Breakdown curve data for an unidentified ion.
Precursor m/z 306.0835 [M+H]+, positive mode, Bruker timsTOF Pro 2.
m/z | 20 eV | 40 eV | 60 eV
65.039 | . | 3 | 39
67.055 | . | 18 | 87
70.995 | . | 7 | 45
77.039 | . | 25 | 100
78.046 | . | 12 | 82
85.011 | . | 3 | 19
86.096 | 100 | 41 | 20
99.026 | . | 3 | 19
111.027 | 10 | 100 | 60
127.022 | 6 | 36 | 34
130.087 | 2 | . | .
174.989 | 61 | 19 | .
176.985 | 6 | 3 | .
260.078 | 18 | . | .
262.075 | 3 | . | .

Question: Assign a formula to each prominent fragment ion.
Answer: 260.078 C11H18NO2S2+; 174.989 C6H7O2S2+; 111.027 C6H7S+; 99.026 C5H7S+; 86.096 C5H12N+; 67.055 C5H7+; 65.039 C5H5+
Question: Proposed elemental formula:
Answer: C12H19NO4S2
Question: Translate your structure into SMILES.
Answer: Cc1cc(S(=O)(=O)N(CC(=O)O)CC(C)C)c(C)s1
